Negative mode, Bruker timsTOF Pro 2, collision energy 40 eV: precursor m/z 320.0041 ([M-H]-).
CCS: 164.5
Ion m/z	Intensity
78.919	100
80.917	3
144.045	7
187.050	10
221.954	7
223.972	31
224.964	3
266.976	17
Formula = C13H12BrN3O2
Smiles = N#CCCN1C(=O)CC(c2cccc(Br)c2)NC1=O
